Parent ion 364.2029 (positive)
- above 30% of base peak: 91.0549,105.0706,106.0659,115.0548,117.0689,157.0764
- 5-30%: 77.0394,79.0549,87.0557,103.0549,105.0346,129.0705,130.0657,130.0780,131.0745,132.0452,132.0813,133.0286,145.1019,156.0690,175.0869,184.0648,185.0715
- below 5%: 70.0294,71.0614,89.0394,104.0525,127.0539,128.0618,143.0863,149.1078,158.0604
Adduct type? [M+H]+. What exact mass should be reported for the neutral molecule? 363.1947. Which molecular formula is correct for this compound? C22H25N3O2. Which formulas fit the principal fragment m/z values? 157.0764 C10H9N2+; 117.0689 C9H9+; 115.0548 C9H7+; 106.0659 C7H8N+; 105.0706 C8H9+. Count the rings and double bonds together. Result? 12. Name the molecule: N-{[1-(2-methylphenyl)cyclopropyl]methyl}-3-oxo-2-phenylpiperazine-1-carboxamide. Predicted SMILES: Cc1ccccc1C1(CNC(=O)N2CCNC(=O)C2c2ccccc2)CC1. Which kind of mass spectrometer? Bruker timsTOF Pro 2. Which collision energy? 60 eV. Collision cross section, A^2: 184.7.
